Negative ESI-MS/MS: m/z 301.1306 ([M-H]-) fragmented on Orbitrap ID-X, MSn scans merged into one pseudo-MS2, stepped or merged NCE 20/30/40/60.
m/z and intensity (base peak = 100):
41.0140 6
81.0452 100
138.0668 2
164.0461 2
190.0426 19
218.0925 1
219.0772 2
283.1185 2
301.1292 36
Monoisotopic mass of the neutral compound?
302.1379
Give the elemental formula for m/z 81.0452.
C4H5N2-
To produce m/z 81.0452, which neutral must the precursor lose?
C11H12N2O3
Composition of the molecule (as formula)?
C15H18N4O3
Sum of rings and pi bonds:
9
Give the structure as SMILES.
COc1ccccc1CNC(=O)Cn1c(N)nc(C)cc1=O
Substance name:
2-(2-AMINO-4-METHYL-6-OXO-1,6-DIHYDROPYRIMIDIN-1-YL)-N-[(2-METHOXYPHENYL)METHYL]ACETAMIDE
